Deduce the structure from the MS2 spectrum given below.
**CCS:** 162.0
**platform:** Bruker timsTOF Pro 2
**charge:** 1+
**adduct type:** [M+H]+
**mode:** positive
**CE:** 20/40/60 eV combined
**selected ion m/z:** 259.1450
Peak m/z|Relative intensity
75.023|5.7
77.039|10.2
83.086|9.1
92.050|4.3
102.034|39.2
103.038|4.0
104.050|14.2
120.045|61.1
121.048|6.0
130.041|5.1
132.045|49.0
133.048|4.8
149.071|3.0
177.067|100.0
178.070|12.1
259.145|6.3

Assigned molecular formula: C15H18N2O2
Proposed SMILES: N#Cc1ccccc1OCC(=O)NC1CCCCC1
